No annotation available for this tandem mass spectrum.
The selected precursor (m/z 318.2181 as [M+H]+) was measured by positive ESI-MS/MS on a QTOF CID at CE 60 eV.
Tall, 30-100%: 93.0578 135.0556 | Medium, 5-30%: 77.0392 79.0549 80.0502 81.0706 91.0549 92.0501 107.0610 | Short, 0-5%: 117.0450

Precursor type [M+H]+; M(neutral) = 318.2181 - 1.0073 = 317.2108 Da.
Q: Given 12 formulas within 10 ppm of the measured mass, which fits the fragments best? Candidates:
C18H27N3O2 +1.6 ppm, 100%
C16H32NO3P -3.6 ppm, 92%
C13H28ClN7 +4.3 ppm, 82%
Preferred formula C18H27N3O2 -- +1.6 ppm, RDBE 7, strongest fragment support.
Fragments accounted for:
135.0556 C7H7N2O+, loss of C11H21NO
107.0610 C6H7N2+, loss of C12H21NO2
93.0578 C6H7N+, loss of C12H21N2O2
92.0501 C6H6N+, loss of C12H22N2O2
80.0502 C5H6N+, loss of C13H22N2O2
79.0549 C6H7+, loss of C12H21N3O2
77.0392 C6H5+, loss of C12H23N3O2
Spectrum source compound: c1cc(CNC(=O)N(C)C2CC(OCC)C23CCCC3)ccn1, C18H27N3O2.
